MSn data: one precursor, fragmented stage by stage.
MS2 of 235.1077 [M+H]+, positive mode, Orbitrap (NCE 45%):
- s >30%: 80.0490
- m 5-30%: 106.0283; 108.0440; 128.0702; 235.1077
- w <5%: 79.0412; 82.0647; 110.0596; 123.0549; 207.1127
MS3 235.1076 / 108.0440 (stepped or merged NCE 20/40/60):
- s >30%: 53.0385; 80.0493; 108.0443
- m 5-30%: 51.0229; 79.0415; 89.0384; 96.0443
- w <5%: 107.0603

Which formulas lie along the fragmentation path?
C12H15N2O3+, minus C6H9NO2 gives C6H6NO+
{"formula": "C12H14N2O3", "smiles": "O=C(O)C1CCCN(C(=O)c2ccncc2)C1"}
